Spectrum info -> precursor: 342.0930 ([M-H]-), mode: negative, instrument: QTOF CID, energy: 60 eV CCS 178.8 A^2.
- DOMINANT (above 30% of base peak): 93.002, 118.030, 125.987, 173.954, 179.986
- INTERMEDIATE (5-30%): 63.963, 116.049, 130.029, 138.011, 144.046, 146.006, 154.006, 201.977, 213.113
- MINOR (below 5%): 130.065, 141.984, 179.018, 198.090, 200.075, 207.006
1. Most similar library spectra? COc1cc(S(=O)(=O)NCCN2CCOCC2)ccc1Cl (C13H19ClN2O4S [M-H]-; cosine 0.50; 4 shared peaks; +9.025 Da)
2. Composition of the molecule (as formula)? C16H22ClNO3S
3. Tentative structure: CCCC1(C(=O)NCc2cc(Cl)cc(S(=O)(=O)CC)c2)CC1
